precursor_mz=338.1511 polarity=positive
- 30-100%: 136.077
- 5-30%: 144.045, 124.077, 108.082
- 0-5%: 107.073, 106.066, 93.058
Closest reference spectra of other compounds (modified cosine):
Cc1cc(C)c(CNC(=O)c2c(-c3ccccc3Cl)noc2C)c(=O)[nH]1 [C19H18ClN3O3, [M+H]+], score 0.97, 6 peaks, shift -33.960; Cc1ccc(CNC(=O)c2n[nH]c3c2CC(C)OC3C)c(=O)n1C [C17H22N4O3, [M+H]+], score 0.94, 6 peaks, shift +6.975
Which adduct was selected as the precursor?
[M+H]+
Neutral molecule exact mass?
337.1426
Proposed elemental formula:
C19H19N3O3
Precursor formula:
C19H20N3O3+
Major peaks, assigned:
144.045 C9H6NO+; 136.077 C8H10NO+; 124.077 C7H10NO+; 108.082 C7H10N+; 93.058 C6H7N+
Functional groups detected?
amide; benzene ring; pyridine
Deduced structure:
Cc1cc(C)c(CNC(=O)c2c(-c3ccccc3)noc2C)c(=O)[nH]1
Which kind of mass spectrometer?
Bruker timsTOF Pro 2
Which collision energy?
40 eV
Collision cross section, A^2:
179.1
